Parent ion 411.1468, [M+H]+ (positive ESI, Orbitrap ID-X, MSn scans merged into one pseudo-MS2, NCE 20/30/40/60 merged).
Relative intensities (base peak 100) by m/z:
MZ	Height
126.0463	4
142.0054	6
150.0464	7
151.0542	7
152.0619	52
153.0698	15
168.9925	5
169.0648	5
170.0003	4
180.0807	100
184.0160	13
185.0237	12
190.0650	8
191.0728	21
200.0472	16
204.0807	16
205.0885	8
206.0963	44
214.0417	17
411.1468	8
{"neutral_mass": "410.1397", "candidate_formulas": "C23H23ClN2O3 (-0.5 ppm), C11H28FN4O7PS (-1.2 ppm), C19H16F2N8O (-4.9 ppm); 92 CHNOPSFCl formulas within 5 ppm", "formula": "C23H23ClN2O3", "fragments": "206.0963 C15H12N+, 205.0885 C15H11N+, 204.0807 C15H10N+, 200.0472 C9H11ClNO2+, 191.0728 C14H9N+, 190.0650 C14H8N+, 184.0160 C8H7ClNO2+, 180.0807 C13H10N+", "groups": "alcohol; methoxy; aniline nitrogen; benzene ring; indole; aryl chloride", "smiles": "COc1cc(NCC(O)Cn2c3ccccc3c3ccccc32)c(OC)cc1Cl"}
